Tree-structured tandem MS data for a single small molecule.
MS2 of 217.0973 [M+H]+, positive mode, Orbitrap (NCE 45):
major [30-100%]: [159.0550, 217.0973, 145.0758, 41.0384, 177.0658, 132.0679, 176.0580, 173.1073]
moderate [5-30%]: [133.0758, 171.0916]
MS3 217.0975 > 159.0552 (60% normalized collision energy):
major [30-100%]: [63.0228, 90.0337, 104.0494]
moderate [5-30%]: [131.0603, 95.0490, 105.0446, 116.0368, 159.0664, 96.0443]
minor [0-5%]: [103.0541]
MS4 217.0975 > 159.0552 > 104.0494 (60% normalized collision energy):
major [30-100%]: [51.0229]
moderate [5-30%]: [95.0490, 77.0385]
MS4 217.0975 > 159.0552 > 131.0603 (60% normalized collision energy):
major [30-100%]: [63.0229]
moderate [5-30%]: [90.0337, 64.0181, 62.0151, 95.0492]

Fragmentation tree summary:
C12H13N2O2+ -(C3H6O)-> C9H7N2O+ -(C2HNO)-> C7H6N+
C12H13N2O2+ -(C3H6O)-> C9H7N2O+ -(CO)-> C8H7N2+
formula: C12H12N2O2
smiles: c12ccc(C(=O)O)cc1nc(C)n2C1CC1
